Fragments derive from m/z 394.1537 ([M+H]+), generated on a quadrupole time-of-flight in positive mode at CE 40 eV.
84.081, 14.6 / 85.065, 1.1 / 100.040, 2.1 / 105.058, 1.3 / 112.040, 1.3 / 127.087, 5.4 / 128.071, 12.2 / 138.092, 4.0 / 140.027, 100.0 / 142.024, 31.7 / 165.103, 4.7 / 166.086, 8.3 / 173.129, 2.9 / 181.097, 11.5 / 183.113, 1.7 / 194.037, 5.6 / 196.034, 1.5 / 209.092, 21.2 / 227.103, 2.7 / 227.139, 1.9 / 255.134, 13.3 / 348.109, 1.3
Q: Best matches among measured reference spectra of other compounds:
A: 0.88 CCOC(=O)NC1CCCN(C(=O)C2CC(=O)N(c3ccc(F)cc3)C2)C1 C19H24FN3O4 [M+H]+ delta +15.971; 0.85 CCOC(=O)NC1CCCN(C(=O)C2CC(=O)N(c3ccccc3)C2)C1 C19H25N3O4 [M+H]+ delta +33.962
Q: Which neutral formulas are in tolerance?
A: C19H24ClN3O4 (+2.3 ppm), C20H25ClFN3S (+5.7 ppm), C11H25F2N5O6S (-7.5 ppm), C17H23ClF3N3O2 (+8.5 ppm), C17H24ClN7S (-9.7 ppm); 118 CHNOPSFCl formulas within 10 ppm
Q: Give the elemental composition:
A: C19H24ClN3O4
Q: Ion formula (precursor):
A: C19H25ClN3O4+
Q: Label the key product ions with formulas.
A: 255.134 C12H19N2O4+, 209.092 C10H13N2O3+, 140.027 C7H7ClN+, 128.071 C6H10NO2+, 84.081 C5H10N+
Q: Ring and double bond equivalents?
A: 9
Q: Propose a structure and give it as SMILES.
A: CCOC(=O)NC1CCCN(C(=O)C2CC(=O)N(c3ccc(Cl)cc3)C2)C1
